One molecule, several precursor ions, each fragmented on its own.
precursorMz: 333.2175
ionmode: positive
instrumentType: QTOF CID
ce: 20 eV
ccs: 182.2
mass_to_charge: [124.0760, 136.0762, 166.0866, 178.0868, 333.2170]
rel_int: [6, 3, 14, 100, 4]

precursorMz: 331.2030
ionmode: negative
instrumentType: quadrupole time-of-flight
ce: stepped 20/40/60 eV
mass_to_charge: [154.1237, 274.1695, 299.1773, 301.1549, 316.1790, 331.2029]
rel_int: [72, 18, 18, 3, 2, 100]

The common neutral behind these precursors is 332.2102 from 333.2175 as [M+H]+, 332.2103 from 331.2030 as [M-H]-.
{"formula": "C19H28N2O3", "fragments": "from the [M+H]+ precursor, 178.0868 C10H12NO2+, 166.0866 C9H12NO2+, 124.0760 C7H10NO+", "smiles": "COc1ccc(CNC(=O)CC2CCCCCC2)cc1NC(C)=O", "name": "2-cycloheptyl-N-[(3-acetamido-4-methoxyphenyl)methyl]acetamide"}
